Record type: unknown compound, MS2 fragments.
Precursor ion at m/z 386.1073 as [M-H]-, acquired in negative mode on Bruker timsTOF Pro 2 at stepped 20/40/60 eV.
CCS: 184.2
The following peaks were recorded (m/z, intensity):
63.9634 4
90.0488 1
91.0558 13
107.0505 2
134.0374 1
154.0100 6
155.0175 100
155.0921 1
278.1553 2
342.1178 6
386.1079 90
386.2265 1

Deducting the [M-H]- adduct from the precursor gives 386.1073 + 1.0073 = 387.1146 Da.
Formula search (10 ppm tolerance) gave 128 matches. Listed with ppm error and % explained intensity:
C12H23ClFN5O4S +0.6 ppm, 96%
C13H27ClN3O4PS -0.7 ppm, 96%
C11H23FN5O5PS +1.1 ppm, 96%
C20H21NO5S +1.4 ppm, 96%
C10H19F2N7O5S +2.4 ppm, 96%
Fragment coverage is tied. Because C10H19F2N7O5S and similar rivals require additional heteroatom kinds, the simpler C20H21NO5S is chosen (+1.4 ppm; RDBE 11).
Fragment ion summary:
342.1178 C19H20NO3S-, loss of carbon dioxide (CO2)
155.0175 C7H7O2S-, loss of C13H13NO3
154.0100 C7H6O2S-, loss of C13H14NO3
91.0558 C7H7-, loss of C13H13NO5S
63.9634 O2S-, loss of C20H20NO3
Which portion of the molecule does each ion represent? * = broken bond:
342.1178 *C1CCCN1C(=O)c1ccc(CS(=O)(=O)c2ccc(C)cc2)cc1
155.0175 *S(=O)(=O)c1ccc(C)cc1
154.0100 *S(=O)(=O)c1ccc(C)cc1
91.0558 *c1ccc(C)cc1
Structure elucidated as C1(C(=O)O)CCCN1C(=O)c1ccc(CS(=O)(=O)c2ccc(C)cc2)cc1; its formula is C20H21NO5S.
